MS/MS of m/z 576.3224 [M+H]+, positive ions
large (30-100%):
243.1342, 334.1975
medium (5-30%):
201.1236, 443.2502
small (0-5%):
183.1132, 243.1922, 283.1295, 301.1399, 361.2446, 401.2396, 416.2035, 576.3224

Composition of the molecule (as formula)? C25H45N5O10. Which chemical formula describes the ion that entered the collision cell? C25H46N5O10+. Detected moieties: carboxylic acid; amide. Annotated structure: CC(=O)N(O)CCCCCNC(=O)CCC(=O)N(O)CCCCCNC(=O)CCC(=O)N(O)CCCCC(=O)O. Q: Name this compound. MFO-1. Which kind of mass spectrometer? Orbitrap ID-X. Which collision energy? NCE 20%.
